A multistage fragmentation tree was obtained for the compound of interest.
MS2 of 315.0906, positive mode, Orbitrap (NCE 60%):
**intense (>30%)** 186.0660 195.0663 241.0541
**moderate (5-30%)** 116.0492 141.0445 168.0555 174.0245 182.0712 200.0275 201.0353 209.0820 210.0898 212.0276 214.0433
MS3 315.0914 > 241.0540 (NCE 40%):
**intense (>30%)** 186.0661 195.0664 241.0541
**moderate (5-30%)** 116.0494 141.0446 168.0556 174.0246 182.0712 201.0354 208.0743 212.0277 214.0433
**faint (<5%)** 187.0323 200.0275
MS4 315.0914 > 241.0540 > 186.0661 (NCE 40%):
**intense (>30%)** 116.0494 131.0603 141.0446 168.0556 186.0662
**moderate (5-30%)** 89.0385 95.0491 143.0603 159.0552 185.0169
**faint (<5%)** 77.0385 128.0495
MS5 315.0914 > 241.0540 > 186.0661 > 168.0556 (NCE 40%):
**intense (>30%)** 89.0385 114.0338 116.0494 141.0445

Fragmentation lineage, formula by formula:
C15H15N4O2S+ -(C3H6O2)-> C12H9N4S+
Adduct: [M+H]+
Formula: C15H14N4O2S
Name: ethyl 2-({1-phenyl-1H-pyrazolo[3,4-d]pyrimidin-4-yl}sulfanyl)acetate
Smiles: c1nn(-c2ccccc2)c2ncnc(SCC(=O)OCC)c12
